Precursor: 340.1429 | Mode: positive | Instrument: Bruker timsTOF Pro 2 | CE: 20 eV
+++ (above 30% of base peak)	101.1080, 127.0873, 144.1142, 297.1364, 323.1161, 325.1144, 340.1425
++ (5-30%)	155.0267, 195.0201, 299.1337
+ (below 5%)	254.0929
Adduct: [M+H]+
Fragments: 323.1161 C16H20ClN2O3+, 297.1364 C15H22ClN2O2+, 144.1142 C6H14N3O+, 127.0873 C6H11N2O+, 101.1080 C5H13N2+
Formula: C16H22ClN3O3
Rdbe: 7
Smiles: c1cc(CCC(=O)N2CCCN(C(N)=O)CC2)cc(Cl)c1OC
